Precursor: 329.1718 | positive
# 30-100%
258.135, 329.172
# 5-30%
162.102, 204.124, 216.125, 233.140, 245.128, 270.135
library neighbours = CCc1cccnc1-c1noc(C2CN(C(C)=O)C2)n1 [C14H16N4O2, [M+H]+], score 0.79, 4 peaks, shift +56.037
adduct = [M+H]+
formula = C16H20N6O2
smiles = CC(=O)N1CC(C(=O)Nc2cc(C(C)C)nn2-c2ncccn2)C1
instrument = Orbitrap ID-X
collision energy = NCE 20%
